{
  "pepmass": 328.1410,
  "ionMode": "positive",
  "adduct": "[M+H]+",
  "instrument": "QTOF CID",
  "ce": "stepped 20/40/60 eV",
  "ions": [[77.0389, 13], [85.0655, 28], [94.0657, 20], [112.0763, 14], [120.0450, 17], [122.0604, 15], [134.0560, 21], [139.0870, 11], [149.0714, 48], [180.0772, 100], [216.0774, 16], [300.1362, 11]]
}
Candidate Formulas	C15H25Cl2F2N (+1.6 ppm), C13H18FN5O4 (-1.7 ppm), C16H17N5O3 (+1.8 ppm), C10H19F2N5O5 (-5.2 ppm), C13H27ClNO4P (-8.9 ppm); 40 CHNOPSFCl formulas within 10 ppm
Formula	C16H17N5O3
Fragments	149.0714 C8H9N2O+, 85.0655 C5H9O+, 77.0389 C6H5+
Diagnostic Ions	77.0389 = phenyl
Smiles	COc1ccccc1-c1noc(-c2cn(CC3(C)COC3)nn2)n1
